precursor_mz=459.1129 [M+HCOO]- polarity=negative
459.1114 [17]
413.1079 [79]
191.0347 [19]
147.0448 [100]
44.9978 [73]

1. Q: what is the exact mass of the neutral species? 414.1162
2. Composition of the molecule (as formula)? C18H22O11
3. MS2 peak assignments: 413.1079 C18H21O11-; 147.0448 C9H7O2-; 44.9978 CHO2-
4. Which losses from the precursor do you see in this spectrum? CH2O2 (formic acid from the adduct) to 413.1079
5. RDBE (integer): 8
6. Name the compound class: Organooxygen compounds / Carbohydrates and carbohydrate conjugates
7. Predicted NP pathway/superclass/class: Terpenoids / Monoterpenoids / Iridoids monoterpenoids
8. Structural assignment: CC(=O)OCC1=CC2OC(=O)C3=COC(OC4OC(CO)C(O)C(O)C4O)C1C32
9. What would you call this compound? Asperuloside
10. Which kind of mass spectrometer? Orbitrap ID-X
11. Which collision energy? NCE 20
